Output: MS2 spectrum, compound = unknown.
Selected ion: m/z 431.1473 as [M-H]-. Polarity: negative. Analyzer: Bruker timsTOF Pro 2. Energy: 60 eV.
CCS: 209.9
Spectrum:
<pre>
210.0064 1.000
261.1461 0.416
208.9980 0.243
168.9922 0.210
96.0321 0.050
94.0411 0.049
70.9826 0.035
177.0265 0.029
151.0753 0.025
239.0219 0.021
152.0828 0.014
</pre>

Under [M-H]-, neutral M equals 431.1473 + 1.0073 = 432.1546 Da.
Filtering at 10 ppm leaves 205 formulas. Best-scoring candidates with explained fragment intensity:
C20H28ClF2N2O2P +0.2 ppm, 100%
C20H22F2N6OS +0.4 ppm, 100%
C22H28N2O3S2 +1.0 ppm, 100%
C15H26ClN8O3P -1.9 ppm, 100%
C17H23F3N6O2S -2.2 ppm, 100%
Fragment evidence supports C20H22F2N6OS and C22H28N2O3S2 equally; accepted formula C20H22F2N6OS at +0.4 ppm with RDBE 12.
Can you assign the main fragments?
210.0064 C9H4F2N2S-, loss of C11H17N4O
208.9980 C9H3F2N2S-, loss of C11H18N4O
94.0411 C4H4N3-, loss of C16H17F2N3OS
Interpreted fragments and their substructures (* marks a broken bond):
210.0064 *Nc1nc(-c2ccc(F)c(F)c2)cs1
208.9980 *Nc1nc(-c2ccc(F)c(F)c2)cs1
94.0411 *N(*)c1nccn1C
Structure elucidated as c1(-c2ccc(F)c(F)c2)csc(NC(=O)C(C)N2CCN(c3nccn3C)CC2)n1; its formula is C20H22F2N6OS.
